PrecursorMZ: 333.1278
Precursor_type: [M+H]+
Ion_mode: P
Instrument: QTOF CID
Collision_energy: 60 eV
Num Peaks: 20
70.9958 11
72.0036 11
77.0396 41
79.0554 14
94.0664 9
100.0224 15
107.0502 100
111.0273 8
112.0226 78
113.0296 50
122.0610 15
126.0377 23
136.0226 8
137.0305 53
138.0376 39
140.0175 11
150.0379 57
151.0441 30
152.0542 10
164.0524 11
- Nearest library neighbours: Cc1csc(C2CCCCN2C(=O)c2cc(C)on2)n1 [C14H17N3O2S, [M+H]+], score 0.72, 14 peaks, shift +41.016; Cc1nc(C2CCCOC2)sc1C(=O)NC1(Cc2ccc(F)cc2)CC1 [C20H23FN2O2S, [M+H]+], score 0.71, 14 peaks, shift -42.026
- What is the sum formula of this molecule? C17H20N2O3S
- Identify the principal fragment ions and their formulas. 150.0379 C8H8NS+; 112.0226 C5H6NS+; 107.0502 C7H7O+
- Are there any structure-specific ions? 77.0396 = phenyl
- Canonical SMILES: Cc1nc(C2CCCOC2)sc1C(=O)NCc1cccc(O)c1
